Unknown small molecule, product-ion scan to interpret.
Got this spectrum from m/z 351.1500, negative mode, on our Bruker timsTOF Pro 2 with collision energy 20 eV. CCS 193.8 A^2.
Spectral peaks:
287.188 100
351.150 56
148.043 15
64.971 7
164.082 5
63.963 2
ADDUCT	[M-H]-
PRECURSOR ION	C16H23N4O3S-
FORMULA	C16H24N4O3S
RDBE	7
GROUPS	amide, sulfonamide, pyridine
SMILES	C1CCC(NS(=O)(=O)C2CN(C(=O)c3ccc(N(C)C)nc3)C2)C1
NAME	N-cyclopentyl-1-[6-(dimethylamino)pyridine-3-carbonyl]azetidine-3-sulfonamide
